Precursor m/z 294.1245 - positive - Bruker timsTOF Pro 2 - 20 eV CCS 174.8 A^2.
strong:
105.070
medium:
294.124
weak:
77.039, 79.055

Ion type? [M+H]+. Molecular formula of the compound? C17H15N3O2. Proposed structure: Cc1cccc(CNC(=O)c2nc3ccccc3c(=O)[nH]2)c1.
